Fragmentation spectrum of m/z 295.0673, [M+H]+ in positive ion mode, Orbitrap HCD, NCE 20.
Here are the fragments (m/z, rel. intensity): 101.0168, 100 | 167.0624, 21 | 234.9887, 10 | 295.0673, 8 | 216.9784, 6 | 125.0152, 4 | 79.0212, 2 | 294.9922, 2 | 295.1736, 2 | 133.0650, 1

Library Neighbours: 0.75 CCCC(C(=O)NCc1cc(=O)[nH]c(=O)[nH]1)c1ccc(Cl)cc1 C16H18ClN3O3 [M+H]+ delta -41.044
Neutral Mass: 294.0594
Formula: C14H15ClN2OS
Fragments: 167.0624 C10H12Cl+, 125.0152 C7H6Cl+, 101.0168 C3H5N2S+
